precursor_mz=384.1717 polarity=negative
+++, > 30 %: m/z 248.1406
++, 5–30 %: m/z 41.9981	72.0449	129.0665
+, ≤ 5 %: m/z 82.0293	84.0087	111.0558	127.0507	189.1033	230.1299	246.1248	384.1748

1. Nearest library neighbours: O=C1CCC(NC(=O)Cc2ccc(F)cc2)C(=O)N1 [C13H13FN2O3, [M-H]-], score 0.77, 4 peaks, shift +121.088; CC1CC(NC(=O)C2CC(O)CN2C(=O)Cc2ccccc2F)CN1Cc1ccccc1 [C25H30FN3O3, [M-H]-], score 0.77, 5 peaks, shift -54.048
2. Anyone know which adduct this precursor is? [M-H]-
3. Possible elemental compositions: C16H33ClNO5P (+1.3 ppm), C13H28FN5O5S (-1.4 ppm), C21H24FN3O3 (-3.1 ppm); 40 CHNOPSFCl formulas within 5 ppm
4. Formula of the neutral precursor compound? C21H24FN3O3
5. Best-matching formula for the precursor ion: C21H23FN3O3-
6. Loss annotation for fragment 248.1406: C8H5FO
7. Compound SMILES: CCc1cnccc1CNC(=O)C1CC(O)CN1C(=O)Cc1ccccc1F
8. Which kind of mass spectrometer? Orbitrap ID-X
9. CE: NCE 20/30/60 merged
